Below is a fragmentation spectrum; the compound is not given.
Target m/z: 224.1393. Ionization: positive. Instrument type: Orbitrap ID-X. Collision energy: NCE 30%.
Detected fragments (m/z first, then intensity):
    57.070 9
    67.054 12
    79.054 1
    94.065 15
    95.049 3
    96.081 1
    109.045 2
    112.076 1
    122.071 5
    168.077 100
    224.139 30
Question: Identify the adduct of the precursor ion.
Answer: [M+H]+
Question: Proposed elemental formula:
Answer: C11H17N3O2
Question: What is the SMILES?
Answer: CC(C)Cn1nnc2c1CC(C(=O)O)CC2
Question: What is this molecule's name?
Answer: 1-(2-methylpropyl)-4,5,6,7-tetrahydro-1H-1,2,3-benzotriazole-6-carboxylic acid
